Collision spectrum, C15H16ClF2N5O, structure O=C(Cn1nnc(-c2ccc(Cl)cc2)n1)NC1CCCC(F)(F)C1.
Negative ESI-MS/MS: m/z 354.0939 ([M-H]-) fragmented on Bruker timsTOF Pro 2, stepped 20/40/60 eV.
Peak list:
135.9956 100
138.0140 14
179.0134 34
193.0299 79
CCS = 199.4
